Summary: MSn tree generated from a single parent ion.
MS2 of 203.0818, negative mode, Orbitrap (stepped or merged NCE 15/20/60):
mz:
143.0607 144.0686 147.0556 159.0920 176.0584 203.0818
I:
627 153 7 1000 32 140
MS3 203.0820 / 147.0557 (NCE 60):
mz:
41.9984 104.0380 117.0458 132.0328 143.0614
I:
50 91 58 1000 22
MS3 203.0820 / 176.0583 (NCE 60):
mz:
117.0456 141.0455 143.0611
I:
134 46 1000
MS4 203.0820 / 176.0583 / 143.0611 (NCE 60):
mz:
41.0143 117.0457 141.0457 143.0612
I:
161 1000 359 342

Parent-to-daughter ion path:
C11H11N2O2-, minus C3H4O gives C8H7N2O-
C11H11N2O2-, minus C2H3 gives C9H8N2O2-, minus HO2 gives C9H7N2-
Adduct: [M-H]-
Formula: C11H12N2O2
Smiles: c1cccc2nc(CC)n(CC(=O)O)c12
